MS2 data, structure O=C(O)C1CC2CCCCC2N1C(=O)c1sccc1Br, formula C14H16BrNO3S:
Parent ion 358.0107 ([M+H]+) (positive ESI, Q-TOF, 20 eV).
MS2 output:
INTENSE [>30%]	188.9005 312.0058 358.0117 124.1126
MODERATE [5-30%]	205.9268 168.1025
FAINT [<5%]	196.0996 340.0010 135.0802
